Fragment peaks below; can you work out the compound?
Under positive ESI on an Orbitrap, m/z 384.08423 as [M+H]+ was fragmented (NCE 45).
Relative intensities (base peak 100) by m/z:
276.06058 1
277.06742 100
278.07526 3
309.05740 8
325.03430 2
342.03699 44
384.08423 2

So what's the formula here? C19H17N3O2S2
Proposed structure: CC(C)S(=O)(=O)c1ccc2nccc(Nc3ccc4scnc4c3)c2c1
